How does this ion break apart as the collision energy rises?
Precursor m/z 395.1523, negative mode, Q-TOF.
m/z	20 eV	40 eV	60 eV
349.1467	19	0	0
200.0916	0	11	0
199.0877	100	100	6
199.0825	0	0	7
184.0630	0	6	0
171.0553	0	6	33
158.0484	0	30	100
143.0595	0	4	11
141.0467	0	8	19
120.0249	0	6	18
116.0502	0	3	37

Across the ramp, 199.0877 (C12H11N2O-) is the base peak at the low end and 158.0484 (C9H6N2O-) at the high end.
Q: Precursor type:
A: [M+HCOO]-
Q: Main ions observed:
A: 349.1467 C20H18FN4O-, 199.0877 C12H11N2O-, 171.0553 C10H7N2O-, 158.0484 C9H6N2O-, 120.0249 C7H3FN-, 116.0502 C8H6N-
Q: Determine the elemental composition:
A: C20H19FN4O
Q: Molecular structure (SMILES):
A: N#Cc1ccc(CNC2CC(=O)N(C3CC3)C2c2cccnc2)cc1F
Q: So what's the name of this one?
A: 4-({[(2S,3R)-1-cyclopropyl-5-oxo-2-(pyridin-3-yl)pyrrolidin-3-yl]amino}methyl)-2-fluorobenzonitrile
